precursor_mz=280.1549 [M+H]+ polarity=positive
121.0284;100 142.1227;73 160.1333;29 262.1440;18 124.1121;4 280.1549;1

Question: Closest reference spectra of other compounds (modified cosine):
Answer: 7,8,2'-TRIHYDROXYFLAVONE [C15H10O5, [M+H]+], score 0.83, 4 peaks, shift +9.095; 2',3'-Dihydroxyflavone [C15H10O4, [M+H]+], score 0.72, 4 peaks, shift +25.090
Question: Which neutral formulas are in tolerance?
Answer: C8H21N7O2S (-0.4 ppm), C15H21NO4 (+2.0 ppm), C8H18F5N5 (-2.2 ppm), C16H17N5 (-2.8 ppm), C13H23F2NOS (+2.8 ppm); 6 CHNOPSFCl formulas within 5 ppm
Question: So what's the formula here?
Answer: C15H21NO4
Question: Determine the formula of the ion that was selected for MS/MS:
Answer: C15H22NO4+
Question: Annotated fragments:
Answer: 160.1333 C8H18NO2+; 142.1227 C8H16NO+; 121.0284 C7H5O2+
Question: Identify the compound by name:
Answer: Salcaprozic acid
Question: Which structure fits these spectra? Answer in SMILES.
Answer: O=C(O)CCCCCCCNC(=O)c1ccccc1O
Question: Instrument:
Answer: Orbitrap ID-X
Question: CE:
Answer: NCE 20%
